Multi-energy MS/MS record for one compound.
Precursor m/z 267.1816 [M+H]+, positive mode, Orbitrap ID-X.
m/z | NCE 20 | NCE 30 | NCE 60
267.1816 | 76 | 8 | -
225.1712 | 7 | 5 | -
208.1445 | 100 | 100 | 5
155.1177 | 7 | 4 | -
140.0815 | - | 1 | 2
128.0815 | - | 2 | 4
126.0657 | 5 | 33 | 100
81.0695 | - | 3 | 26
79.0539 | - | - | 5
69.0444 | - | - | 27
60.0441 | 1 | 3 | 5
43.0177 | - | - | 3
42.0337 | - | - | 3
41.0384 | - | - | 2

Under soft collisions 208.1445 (C11H18N3O+) leads; under hard collisions 126.0657 (C5H8N3O+) leads.
Question: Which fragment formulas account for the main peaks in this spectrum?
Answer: 208.1445 C11H18N3O+; 126.0657 C5H8N3O+; 81.0695 C6H9+
Question: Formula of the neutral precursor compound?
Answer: C13H22N4O2
Question: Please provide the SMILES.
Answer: CC(=O)NC1CCCCC1Cc1nn(C)c(=O)n1C
